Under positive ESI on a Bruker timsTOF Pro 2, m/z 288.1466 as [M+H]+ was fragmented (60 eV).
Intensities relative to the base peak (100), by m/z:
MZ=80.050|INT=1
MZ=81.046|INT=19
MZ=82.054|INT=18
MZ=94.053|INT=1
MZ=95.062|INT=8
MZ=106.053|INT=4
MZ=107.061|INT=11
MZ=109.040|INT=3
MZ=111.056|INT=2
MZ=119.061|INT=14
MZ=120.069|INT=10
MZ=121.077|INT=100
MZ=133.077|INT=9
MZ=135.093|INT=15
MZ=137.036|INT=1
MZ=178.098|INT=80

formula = C14H17N5O2
smiles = COc1ccc(C(=O)NCC2CCc3nccn3C2)nn1
name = N-({5H,6H,7H,8H-imidazo[1,2-a]pyridin-6-yl}methyl)-6-methoxypyridazine-3-carboxamide
